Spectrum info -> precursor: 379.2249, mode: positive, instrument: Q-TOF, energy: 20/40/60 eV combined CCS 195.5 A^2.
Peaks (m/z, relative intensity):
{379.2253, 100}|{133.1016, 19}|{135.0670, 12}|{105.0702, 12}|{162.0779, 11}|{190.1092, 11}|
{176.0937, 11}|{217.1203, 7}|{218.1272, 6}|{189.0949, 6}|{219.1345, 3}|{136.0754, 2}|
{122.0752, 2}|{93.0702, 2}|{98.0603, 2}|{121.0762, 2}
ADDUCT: [M+H]+
FORMULA: C21H26N6O
SMILES: Cc1ccc(C(C)(C)C(=O)N2CCN(c3ccc4nnc(C)n4n3)CC2)cc1
